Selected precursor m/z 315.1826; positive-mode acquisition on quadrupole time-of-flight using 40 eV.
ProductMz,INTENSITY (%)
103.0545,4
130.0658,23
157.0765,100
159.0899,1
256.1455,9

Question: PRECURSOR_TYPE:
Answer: [M+H]+
Question: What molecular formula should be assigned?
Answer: C17H22N4O2
Question: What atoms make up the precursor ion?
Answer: C17H23N4O2+
Question: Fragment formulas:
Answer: 256.1455 C15H18N3O+; 157.0765 C10H9N2+; 130.0658 C9H8N+; 103.0545 C8H7+
Question: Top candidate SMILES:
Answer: NC(=O)CC1(O)CCCN(Cc2ccc(-n3ccnc3)cc2)C1
